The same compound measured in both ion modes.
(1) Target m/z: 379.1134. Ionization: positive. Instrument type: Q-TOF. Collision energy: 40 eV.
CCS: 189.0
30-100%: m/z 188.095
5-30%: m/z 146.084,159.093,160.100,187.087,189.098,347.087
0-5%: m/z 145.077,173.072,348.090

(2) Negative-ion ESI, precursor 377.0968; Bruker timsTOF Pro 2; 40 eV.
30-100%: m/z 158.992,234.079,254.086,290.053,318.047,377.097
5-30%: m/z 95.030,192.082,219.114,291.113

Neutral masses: 378.1061 from 379.1134 as [M+H]+; 378.1041 from 377.0968 as [M-H]-.
formula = C18H19FN2O4S
fragments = from the [M+H]+ precursor, 347.087 C17H16FN2O3S+, 188.095 C11H12N2O+, 146.084 C9H10N2+
smiles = COCCN1C(=O)CCc2cc(NS(=O)(=O)c3ccccc3F)ccc21
